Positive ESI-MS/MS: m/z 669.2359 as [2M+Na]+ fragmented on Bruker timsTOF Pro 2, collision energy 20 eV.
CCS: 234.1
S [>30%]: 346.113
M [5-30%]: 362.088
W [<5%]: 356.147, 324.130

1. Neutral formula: C16H16F3N3O
